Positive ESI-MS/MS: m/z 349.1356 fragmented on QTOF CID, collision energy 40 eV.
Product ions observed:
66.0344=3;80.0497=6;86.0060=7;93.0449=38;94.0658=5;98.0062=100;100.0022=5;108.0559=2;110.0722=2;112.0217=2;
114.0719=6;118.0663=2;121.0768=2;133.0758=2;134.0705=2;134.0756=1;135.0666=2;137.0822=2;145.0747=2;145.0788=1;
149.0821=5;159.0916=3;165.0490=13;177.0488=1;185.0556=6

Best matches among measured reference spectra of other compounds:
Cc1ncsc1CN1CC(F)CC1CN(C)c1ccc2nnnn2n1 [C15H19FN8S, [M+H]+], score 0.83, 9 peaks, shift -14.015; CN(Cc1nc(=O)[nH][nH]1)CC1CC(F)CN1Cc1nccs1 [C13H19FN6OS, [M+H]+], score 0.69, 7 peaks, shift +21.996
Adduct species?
[M+H]+
Possible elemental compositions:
C14H17FN8S (+0.7 ppm), C10H20ClF3N6O2 (-1.5 ppm), C10H19F3N4O6 (+7.6 ppm); 86 CHNOPSFCl formulas within 10 ppm
State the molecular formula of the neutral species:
C14H17FN8S
Give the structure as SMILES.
n1ccsc1CN1CC(F)CC1CN(C)c1ccc2nnnn2n1
